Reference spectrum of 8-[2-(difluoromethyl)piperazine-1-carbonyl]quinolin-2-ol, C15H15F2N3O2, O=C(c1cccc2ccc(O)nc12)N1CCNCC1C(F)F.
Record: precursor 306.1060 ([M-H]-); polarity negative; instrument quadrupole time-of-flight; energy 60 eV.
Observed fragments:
211.051 | 0.10 C12H7N2O2-
169.041 | 0.30 C10H5N2O-
144.046 | 1.00 C9H6NO-
143.038 | 0.30 C9H5NO-
142.030 | 0.14 C9H4NO-
141.045 | 0.07 C9H5N2-
116.051 | 0.36 C8H6N-
114.035 | 0.09 C8H4N-
Ion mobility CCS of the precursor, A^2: 163.9
